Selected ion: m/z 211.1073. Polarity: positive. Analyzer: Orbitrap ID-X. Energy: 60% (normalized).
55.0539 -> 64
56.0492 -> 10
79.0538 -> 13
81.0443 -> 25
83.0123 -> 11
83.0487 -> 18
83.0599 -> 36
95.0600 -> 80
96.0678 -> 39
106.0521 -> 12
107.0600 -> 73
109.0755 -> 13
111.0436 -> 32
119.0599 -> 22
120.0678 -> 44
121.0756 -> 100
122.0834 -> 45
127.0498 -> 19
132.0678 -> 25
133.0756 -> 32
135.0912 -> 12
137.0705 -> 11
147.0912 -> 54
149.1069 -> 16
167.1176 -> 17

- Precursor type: [M+H]+
- Molecular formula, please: C10H14N2O3
- Neutral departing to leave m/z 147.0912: CH4O3
- SMILES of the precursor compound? Cn1ccnc1C1OCCCC1C(=O)O
